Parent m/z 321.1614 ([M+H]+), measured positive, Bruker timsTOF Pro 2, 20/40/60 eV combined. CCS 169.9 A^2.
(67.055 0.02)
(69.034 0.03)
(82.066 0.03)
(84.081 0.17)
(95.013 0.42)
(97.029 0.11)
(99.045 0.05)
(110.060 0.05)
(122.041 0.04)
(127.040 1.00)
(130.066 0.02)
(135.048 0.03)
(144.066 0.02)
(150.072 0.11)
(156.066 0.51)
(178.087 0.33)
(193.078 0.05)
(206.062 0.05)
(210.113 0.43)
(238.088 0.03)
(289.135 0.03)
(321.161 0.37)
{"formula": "C17H21FN2O3", "fragments": "210.113 C11H16NO3+, 156.066 C7H10NO3+, 150.072 C9H9FN+, 127.040 C6H7O3+, 84.081 C5H10N+", "smiles": "COC(=O)C1(C(=O)N2CCC(Nc3ccccc3F)CC2)CC1"}
